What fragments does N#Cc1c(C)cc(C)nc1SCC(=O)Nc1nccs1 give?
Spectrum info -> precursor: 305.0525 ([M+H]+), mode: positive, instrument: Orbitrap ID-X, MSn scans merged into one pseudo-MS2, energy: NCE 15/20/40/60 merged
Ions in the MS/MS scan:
(51.0229, 3)
(77.0385, 13)
(79.0542, 3)
(95.0491, 7)
(101.0167, 6)
(104.0494, 40)
(105.0446, 4)
(106.0651, 3)
(131.0603, 27)
(133.0760, 20)
(149.0709, 17)
(150.0371, 8)
(177.0481, 93)
(205.0431, 100)
